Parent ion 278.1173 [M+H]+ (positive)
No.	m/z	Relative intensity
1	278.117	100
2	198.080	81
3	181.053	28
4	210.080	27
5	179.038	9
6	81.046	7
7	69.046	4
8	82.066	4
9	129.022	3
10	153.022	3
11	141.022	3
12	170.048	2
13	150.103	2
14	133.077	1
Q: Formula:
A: C13H16ClN5
Q: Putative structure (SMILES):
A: Clc1cccnc1N1CCC(NCc2ncc[nH]2)C1
Q: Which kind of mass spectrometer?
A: Bruker timsTOF Pro 2
Q: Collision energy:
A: 20 eV
Q: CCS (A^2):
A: 157.7
